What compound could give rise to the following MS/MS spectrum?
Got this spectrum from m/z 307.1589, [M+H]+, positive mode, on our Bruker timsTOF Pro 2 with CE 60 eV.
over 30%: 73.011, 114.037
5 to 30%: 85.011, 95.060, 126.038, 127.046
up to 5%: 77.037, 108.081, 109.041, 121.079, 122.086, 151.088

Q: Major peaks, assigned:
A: 127.046 C6H9NS+, 126.038 C6H8NS+, 114.037 C5H8NS+, 95.060 C5H7N2+
Q: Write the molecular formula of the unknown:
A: C15H22N4OS
Q: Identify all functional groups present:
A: secondary amine, pyrazole, thiazole
Q: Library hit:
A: [(2,4-dimethyl-1,3-thiazol-5-yl)methyl]({[2-(1-methyl-1H-pyrazol-4-yl)oxolan-3-yl]methyl})amine
Q: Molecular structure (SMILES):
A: Cc1nc(C)c(CNCC2CCOC2c2cnn(C)c2)s1
